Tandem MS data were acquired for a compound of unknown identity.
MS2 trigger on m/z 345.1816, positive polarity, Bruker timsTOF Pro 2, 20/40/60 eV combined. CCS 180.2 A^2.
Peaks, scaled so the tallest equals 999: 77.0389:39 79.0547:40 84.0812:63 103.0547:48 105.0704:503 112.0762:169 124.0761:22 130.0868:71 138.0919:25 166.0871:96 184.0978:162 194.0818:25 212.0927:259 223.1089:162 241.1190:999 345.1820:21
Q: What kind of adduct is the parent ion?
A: [M+H]+
Q: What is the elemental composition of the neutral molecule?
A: C19H24N2O4
Q: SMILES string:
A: CC(c1ccccc1)N1CC(C(=O)N2CCCC(C(=O)O)C2)CC1=O
